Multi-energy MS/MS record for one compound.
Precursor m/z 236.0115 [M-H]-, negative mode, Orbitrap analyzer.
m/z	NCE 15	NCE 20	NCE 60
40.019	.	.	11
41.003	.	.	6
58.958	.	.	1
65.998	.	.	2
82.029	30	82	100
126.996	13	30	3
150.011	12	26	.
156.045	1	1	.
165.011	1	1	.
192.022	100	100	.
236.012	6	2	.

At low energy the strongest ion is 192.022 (C10H7ClNO-), but at high energy 82.029 (C4H4NO-) outgrows it.
Formula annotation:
C11H8ClNO3
What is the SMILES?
n1oc(C)c(C(=O)O)c1-c1ccccc1Cl
